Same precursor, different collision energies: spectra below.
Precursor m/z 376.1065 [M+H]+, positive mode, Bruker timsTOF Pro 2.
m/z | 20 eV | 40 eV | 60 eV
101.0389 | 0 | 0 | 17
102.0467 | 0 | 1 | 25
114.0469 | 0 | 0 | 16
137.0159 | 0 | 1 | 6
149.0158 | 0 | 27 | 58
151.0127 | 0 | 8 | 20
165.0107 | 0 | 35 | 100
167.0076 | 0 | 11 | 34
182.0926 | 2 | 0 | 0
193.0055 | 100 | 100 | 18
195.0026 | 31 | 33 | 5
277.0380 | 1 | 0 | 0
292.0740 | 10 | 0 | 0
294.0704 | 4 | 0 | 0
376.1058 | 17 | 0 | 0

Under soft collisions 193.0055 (C10H6ClO2+) leads; under hard collisions 165.0107 (C9H6ClO+) leads.
Which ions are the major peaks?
193.0055 C10H6ClO2+; 165.0107 C9H6ClO+; 149.0158 C9H6Cl+; 114.0469 C9H6+; 102.0467 C8H6+; 101.0389 C8H5+
Which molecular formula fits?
C18H18ClN3O4
Inferred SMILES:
COC1CC(c2nnc(C)o2)N(C(=O)C2=Cc3cc(Cl)ccc3OC2)C1
